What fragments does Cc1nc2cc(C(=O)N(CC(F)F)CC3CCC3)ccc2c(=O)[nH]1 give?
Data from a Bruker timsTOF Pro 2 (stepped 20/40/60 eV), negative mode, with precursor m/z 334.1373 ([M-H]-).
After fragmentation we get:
- MINOR: 224.0828 [C13H10N3O-] 286.0993 [C15H13FN3O2-] 314.1304 [C17H17FN3O2-]
- INTERMEDIATE: 184.0517 [C10H6N3O-] 197.0592 225.0545 266.0934 [C15H12N3O2-] 294.1245 [C17H16N3O2-] 306.1055 [C15H14F2N3O2-]
- DOMINANT: 158.0485 [C9H6N2O-] 334.1386 [C17H18F2N3O2-]
Collision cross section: 181.4
